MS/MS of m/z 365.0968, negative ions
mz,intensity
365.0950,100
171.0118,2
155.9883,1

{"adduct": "[M-H]-", "candidate_formulas": "C14H17F3N2O6 (+0.6 ppm), C20H18N2O3S (+0.7 ppm), C12H14N8O6 (+1.2 ppm), C14H24Cl2N4OS (-1.9 ppm); 67 CHNOPSFCl formulas within 5 ppm", "formula": "C20H18N2O3S", "smiles": "COc1ccc(S(=O)(=O)Nc2ccccc2C=Cc2ccncc2)cc1", "instrument": "Orbitrap ID-X", "collision_energy": "NCE 20"}
